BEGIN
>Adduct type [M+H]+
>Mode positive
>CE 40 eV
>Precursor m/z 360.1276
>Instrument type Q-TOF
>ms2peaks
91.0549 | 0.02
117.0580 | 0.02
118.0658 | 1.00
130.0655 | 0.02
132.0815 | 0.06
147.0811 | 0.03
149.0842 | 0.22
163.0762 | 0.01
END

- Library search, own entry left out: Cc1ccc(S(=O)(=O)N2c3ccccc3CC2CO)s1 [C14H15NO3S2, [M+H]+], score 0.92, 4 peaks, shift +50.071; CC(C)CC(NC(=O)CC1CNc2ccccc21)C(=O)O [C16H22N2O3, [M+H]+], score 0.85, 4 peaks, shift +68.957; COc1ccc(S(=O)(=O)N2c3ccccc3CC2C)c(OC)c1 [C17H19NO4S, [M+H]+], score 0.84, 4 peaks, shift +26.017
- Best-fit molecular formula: C19H21NO4S
- What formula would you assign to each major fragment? 149.0842 C9H11NO+, 132.0815 C9H10N+, 118.0658 C8H8N+
- Which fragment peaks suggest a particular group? 91.0549 = benzyl/tropylium
- Please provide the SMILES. c12ccccc1N(S(=O)(=O)c1ccc3c(c1)CC(C)(C)O3)CC2CO
